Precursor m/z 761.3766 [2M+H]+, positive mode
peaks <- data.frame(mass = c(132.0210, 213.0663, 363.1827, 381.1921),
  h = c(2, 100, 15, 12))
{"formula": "C21H24N4O3", "precursor_ion": "C42H49N8O6+", "rdbe": "12", "smiles": "O=C1CC(C2CCCCN2C(=O)c2ccc(-c3nc(C4CC4)no3)cc2)CN1", "instrument": "Bruker timsTOF Pro 2", "collision_energy": "60 eV", "ccs": "286.5"}
